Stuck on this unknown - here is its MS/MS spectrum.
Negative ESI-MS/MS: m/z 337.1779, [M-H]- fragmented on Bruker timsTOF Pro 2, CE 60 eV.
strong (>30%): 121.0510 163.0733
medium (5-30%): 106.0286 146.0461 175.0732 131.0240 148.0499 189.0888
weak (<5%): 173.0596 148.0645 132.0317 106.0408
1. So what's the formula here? C18H22N6O
2. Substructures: alcohol, benzene ring, piperidine, pyrazole, pyrimidine
3. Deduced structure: Cn1ncc2c(N)nc(N3CCC(c4ccccc4)C(CO)C3)nc21
